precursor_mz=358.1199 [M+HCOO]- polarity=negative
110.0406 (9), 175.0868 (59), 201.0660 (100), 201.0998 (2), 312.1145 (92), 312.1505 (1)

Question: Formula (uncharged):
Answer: C17H16FN3O2
Question: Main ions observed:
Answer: 312.1145 C17H15FN3O2-; 201.0660 C11H9N2O2-; 175.0868 C10H11N2O-; 110.0406 C6H5FN-
Question: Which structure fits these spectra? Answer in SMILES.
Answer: CCN1C(=O)Cc2cc(NC(=O)Nc3ccc(F)cc3)ccc21
Question: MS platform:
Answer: Orbitrap ID-X
Question: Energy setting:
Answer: NCE 20%
